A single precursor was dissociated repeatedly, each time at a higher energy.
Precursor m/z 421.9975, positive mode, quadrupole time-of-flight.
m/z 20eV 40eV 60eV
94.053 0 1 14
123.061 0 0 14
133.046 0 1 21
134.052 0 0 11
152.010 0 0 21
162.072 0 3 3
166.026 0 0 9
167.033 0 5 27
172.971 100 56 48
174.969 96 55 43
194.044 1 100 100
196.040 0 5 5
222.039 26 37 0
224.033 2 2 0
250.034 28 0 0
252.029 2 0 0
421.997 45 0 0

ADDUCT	[M+H]+
FRAGMENTS	250.034 C12H9FNO2S+, 222.039 C11H9FNOS+, 194.044 C10H9FNS+, 94.053 C5H6N2+
FORMULA	C17H13BrFN3O2S
SMILES	Cc1sc(=O)n(CC(=O)Nc2ccncc2Br)c1-c1ccc(F)cc1
